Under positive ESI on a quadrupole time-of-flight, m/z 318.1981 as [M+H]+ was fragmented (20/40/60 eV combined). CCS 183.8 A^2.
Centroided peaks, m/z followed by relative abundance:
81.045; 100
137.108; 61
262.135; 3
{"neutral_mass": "317.1903", "candidate_formulas": "C18H24FN3O (+1.5 ppm), C15H25F2N3O2 (-2.1 ppm), C8H25F2N9S (-4.2 ppm), C17H29ClFNO (-4.2 ppm), C11H21F2N9 (+6.4 ppm); 16 CHNOPSFCl formulas within 10 ppm", "formula": "C18H24FN3O", "fragments": "262.135 C14H17FN3O+; 137.108 C8H13N2+; 81.045 C4H5N2+", "smiles": "CC(C)(C)n1cc(CN2CCOC(c3cccc(F)c3)C2)cn1"}
